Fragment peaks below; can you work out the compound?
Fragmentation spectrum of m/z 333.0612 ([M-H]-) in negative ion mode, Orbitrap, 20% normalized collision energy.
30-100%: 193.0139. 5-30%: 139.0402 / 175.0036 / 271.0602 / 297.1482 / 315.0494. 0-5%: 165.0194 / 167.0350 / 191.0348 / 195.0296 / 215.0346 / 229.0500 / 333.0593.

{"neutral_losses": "H2O (water) to 315.0494", "formula": "C16H14O8", "np_class": "Shikimates and Phenylpropanoids; Flavonoids; Dihydroflavonols", "name": "Cedrin", "smiles": "Cc1c(O)cc2c(c1O)C(=O)C(O)C(c1cc(O)c(O)c(O)c1)O2"}
